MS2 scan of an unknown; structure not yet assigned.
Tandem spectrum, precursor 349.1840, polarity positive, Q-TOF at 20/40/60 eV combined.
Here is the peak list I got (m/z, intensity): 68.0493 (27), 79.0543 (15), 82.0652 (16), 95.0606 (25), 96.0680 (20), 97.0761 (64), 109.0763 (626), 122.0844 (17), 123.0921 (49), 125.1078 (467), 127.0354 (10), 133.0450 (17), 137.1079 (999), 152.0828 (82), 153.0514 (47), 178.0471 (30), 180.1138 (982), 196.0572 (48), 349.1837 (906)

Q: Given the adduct [M+H]+, what is the neutral mass? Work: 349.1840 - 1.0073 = 348.1767 Da.
45 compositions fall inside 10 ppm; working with C18H22F2N4O (+1.6 ppm; RDBE 9).
Fragment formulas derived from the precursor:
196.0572 C10H8F2NO+, loss of C8H15N3
180.1138 C9H14N3O+, loss of C9H9F2N
152.0828 C7H10N3O+, loss of C11H13F2N
125.1078 C7H13N2+, loss of C11H10F2N2O
123.0921 C7H11N2+, loss of C11H12F2N2O
109.0763 C6H9N2+, loss of C12H14F2N2O
97.0761 C5H9N2+, loss of C13H14F2N2O
Matched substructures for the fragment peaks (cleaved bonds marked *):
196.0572 *C(=O)N1CCc2c(F)cc(F)cc2C1
180.1138 *C(=O)NCc1c(C)nn(CC)c1C
152.0828 *C(=O)NCc1c(C)nn(*)c1C
125.1078 *c1c(C)nn(CC)c1C
Structure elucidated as CCn1nc(C)c(CNC(=O)N2CCc3c(F)cc(F)cc3C2)c1C; its formula is C18H22F2N4O.
